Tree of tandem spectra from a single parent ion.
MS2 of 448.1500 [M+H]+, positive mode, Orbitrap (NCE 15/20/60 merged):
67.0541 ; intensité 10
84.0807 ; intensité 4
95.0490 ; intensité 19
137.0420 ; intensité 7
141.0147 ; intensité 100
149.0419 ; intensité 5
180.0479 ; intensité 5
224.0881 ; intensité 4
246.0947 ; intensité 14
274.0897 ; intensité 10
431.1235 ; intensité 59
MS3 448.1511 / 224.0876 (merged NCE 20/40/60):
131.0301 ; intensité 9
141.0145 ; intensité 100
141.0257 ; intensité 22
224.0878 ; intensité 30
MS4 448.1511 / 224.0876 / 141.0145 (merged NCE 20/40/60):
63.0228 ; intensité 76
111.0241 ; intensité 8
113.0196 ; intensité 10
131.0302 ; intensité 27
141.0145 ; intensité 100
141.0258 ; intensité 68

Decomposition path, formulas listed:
C22H24F2N3O3S+, minus C10H12N2O2S gives C12H12F2NO+, minus C5H9N gives C7H3F2O+
formula	C22H23F2N3O3S
class	Benzenoids > Benzene and substituted derivatives > Benzoyl derivatives
smiles	NC(=O)c1c(NC(=O)C2CCCN(C(=O)c3cc(F)cc(F)c3)C2)sc2c1CCCC2
